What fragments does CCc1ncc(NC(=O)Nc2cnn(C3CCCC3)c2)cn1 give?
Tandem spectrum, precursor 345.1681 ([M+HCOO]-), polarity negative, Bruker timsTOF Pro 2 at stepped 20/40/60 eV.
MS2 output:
299.163   41%; 122.072   100%; 107.049   18%
CCS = 265.7
